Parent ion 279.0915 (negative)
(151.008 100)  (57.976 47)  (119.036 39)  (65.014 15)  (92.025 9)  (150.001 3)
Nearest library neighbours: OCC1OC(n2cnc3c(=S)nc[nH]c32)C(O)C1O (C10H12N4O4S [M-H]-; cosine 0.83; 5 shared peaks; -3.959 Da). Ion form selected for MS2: [M-H]-. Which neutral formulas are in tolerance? C7H17ClN8S (+0.8 ppm), C12H16N4O2S (-2.2 ppm), C6H15F3N4O5 (-2.4 ppm), C7H16F4N4OS (+2.4 ppm); 15 CHNOPSFCl formulas within 5 ppm. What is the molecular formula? C12H16N4O2S. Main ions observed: 151.008 C5H3N4S-, 119.036 C5H3N4-. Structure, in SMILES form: CCOC(=O)CCC(C)Sc1nc2ncncc2[nH]1. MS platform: Orbitrap ID-X, MSn scans merged into one pseudo-MS2. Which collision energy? stepped or merged NCE 20/30/40/60.
